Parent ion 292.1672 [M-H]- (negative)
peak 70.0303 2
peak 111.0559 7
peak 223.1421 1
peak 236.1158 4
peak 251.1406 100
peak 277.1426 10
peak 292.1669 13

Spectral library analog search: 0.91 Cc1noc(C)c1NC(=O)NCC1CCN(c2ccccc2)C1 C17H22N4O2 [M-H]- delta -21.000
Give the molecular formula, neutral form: C15H23N3O3
Which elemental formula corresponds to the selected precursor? C15H22N3O3-
Best-matching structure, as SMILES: Cc1noc(C)c1NC(=O)NC1CCOC2(CCCC2)C1
Which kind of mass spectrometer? Bruker timsTOF Pro 2
Collision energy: 20/40 eV combined
CCS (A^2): 177.8
